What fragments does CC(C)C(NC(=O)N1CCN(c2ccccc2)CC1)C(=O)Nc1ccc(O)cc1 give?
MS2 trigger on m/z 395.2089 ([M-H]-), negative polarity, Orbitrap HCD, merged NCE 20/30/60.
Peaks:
     Ion m/z    intensity
=========================
      41.998           20
     107.037            2
     108.045            6
     118.029            3
     134.024            4
     147.081            7
     190.037           12
     190.086            3
     233.091          100
     395.207            7
